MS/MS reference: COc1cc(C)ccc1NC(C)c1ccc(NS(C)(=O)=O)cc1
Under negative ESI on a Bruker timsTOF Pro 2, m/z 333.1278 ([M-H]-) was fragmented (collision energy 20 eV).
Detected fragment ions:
strong (>30%): 333.128 196.044 197.051
weak (<5%): 121.053
